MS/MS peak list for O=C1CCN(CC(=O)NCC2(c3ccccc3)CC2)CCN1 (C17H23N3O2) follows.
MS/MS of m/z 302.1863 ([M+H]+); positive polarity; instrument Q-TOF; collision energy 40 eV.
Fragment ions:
low abundance, 0-5%: 109.076, 129.071, 160.113
less abundant, 5-30%: 91.054, 101.071, 103.054, 127.087, 148.112, 284.176
abundant, 30-100%: 85.076, 98.060, 131.086
